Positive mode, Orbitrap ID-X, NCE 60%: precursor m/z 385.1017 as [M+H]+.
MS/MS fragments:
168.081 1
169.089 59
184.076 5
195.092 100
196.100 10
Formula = C20H17FN2O3S
Smiles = COc1ccc(F)cc1S(=O)(=O)N1CCc2cc(-c3ccncc3)ccc21
